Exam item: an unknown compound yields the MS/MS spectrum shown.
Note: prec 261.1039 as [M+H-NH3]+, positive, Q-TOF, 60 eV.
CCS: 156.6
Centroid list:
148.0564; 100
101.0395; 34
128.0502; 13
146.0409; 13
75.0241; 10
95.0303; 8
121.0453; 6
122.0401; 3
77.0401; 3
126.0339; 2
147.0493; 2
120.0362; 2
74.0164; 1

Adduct [M+H-NH3]+ -> M = 261.1039 + 16.0193 = 277.1232 Da
Within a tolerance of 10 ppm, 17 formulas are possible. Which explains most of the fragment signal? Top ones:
C14H16FN3O2 +1.9 ppm, 95%
C14H19N3OS -6.2 ppm, 26%
C7H13F2N9O +7.4 ppm, 82%
C9H19N5O3S +8.3 ppm, 61%
The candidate C14H16FN3O2 wins on explained fragment intensity; error +1.9 ppm, RDBE 8.
Can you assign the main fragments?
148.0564 C9H7FN+, loss of C5H7NO2
146.0409 C9H5FN+, loss of C5H9NO2
Structure: c1cc2[nH]cc(CC(=O)N(CC)CC(N)=O)c2cc1F (C14H16FN3O2).
